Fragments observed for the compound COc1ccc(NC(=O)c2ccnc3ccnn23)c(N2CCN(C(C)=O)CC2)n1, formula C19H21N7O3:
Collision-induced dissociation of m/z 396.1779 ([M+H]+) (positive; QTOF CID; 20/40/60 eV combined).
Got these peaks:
86.0610 2% C4H8NO+
112.0767 4% C6H10NO+
120.0565 5% C6H6N3+
148.0518 4% C7H6N3O+
149.0596 6%
150.0670 7% C7H8N3O+
164.0831 2% C8H10N3O+
177.0540 19%
192.0777 34% C9H10N3O2+
217.1095 2% C11H13N4O+
235.1200 7% C11H15N4O2+
267.0999 5% C13H11N6O+
277.0843 2% C14H9N6O+
293.1157 10% C15H13N6O+
296.1032 4%
311.1261 17% C15H15N6O2+
336.1575 3% C17H18N7O+
353.1366 3% C17H17N6O3+
354.1676 23% C17H20N7O2+
396.1796 100% C19H22N7O3+
Collision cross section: 195.5
